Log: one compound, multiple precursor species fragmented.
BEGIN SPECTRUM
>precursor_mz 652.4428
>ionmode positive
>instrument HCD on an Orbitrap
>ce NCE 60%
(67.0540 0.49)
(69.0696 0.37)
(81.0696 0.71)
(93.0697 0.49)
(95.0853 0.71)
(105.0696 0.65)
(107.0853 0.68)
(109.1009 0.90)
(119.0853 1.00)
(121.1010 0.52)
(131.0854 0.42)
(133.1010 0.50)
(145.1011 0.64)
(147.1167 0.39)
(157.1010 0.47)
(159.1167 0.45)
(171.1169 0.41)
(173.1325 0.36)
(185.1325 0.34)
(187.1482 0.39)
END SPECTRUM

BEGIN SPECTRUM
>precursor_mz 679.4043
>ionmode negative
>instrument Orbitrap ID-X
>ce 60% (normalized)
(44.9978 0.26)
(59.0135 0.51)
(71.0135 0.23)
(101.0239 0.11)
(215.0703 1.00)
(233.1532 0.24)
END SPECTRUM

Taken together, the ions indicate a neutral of 634.4090 from 652.4428 as [M+NH4]+, 634.4061 from 679.4043 as [M+HCOO]-.
What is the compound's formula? C36H58O9. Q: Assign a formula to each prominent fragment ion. from the [M+NH4]+ precursor, 119.0853 C9H11+, 109.1009 C8H13+, 107.0853 C8H11+, 95.0853 C7H11+, 81.0696 C6H9+. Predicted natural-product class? Terpenoids > Triterpenoids. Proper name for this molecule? Momordicoside L. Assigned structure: CC(CC=CC(C)(C)O)C1CCC2(C)C3C(OC4OC(CO)C(O)C(O)C4O)C=C4C(CCC(O)C4(C)C)C3(C=O)CCC12C.
